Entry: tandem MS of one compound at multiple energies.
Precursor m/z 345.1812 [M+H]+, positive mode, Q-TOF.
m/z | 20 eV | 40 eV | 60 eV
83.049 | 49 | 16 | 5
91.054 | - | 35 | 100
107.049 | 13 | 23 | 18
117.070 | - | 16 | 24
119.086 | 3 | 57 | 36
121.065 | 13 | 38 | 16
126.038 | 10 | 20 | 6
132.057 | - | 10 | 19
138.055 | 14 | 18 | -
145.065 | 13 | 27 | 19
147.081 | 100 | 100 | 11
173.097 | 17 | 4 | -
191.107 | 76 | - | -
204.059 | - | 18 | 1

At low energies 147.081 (C10H11O+) dominates the spectrum; 91.054 (C7H7+) does so at high energies.
1. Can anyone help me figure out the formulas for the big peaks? 191.107 C12H15O2+, 173.097 C12H13O+, 147.081 C10H11O+, 145.065 C10H9O+, 138.055 C7H8NO2+, 132.057 C9H8O+, 121.065 C8H9O+, 119.086 C9H11+
2. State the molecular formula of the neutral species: C19H24N2O4
3. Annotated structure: CCc1noc(C)c1C(=O)NCc1ccc(OCC2CCCO2)cc1
4. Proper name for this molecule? 3-ethyl-5-methyl-N-({4-[(oxolan-2-yl)methoxy]phenyl}methyl)-1,2-oxazole-4-carboxamide
